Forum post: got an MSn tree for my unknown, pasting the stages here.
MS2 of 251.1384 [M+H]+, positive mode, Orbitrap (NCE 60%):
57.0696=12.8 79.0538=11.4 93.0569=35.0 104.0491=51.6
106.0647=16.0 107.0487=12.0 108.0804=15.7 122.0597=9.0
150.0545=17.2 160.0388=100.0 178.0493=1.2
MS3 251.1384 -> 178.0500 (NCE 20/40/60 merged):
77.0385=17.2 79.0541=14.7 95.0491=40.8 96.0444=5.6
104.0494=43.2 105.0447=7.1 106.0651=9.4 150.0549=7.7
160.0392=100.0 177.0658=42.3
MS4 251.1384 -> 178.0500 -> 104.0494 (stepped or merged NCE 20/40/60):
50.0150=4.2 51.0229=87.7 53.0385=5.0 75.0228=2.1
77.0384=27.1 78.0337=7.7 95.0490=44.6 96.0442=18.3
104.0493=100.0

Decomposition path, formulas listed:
C13H19N2O3+ -(C4H11N)-> C9H8NO3+ -(C2H2O3)-> C7H6N+
- Suggest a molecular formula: C13H18N2O3
- Structure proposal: Cc1ccc(C(=O)O)cc1NC(=O)NC(C)(C)C
